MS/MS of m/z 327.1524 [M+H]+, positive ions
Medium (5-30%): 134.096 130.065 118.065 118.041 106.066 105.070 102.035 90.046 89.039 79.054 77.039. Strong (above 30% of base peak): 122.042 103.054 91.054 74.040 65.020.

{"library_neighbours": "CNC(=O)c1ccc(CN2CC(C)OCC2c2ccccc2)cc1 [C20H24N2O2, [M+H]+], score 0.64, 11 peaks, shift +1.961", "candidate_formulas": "C16H20F2N2O3 (+2.8 ppm), C20H23O2P (+4.8 ppm), C18H27ClOS (-6.1 ppm); 44 CHNOPSFCl formulas within 10 ppm", "formula": "C16H20F2N2O3", "diagnostic_ions": "91.054 = benzyl/tropylium, 77.039 = phenyl", "rdbe": "7", "smiles": "C1(c2ccccc2)C(C(=O)N(C)CC(F)F)OCC(=O)N1CC", "name": "(2S,3R)-N-(2,2-difluoroethyl)-4-ethyl-N-methyl-5-oxo-3-phenylmorpholine-2-carboxamide", "instrument": "Bruker timsTOF Pro 2", "collision_energy": "60 eV", "ccs": "171.4"}
